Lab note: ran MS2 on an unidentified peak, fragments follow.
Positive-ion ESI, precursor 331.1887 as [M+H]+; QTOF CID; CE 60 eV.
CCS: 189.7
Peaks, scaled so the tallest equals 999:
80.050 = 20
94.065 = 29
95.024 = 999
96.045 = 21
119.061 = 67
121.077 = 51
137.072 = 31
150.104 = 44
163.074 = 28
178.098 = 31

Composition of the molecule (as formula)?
C16H22N6O2
Tentative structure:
CC(C)n1cc(C(=O)NC2CC(=O)N(C)C2c2ccnn2C)cn1
